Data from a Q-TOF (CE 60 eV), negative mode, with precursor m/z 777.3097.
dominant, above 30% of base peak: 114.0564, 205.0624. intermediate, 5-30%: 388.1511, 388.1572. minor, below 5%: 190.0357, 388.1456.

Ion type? [2M-H]-
Give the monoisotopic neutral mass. 389.1587
Neutral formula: C19H23N3O6
For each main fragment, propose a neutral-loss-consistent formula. 388.1511 C19H22N3O6-, 205.0624 C10H9N2O3-, 114.0564 C5H8NO2-
What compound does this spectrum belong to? 1-[4-(6,7-dimethoxy-4-oxo-3,4-dihydroquinazolin-3-yl)butanoyl]pyrrolidine-2-carboxylic acid
Annotated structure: COc1cc2ncn(CCCC(=O)N3CCCC3C(=O)O)c(=O)c2cc1OC
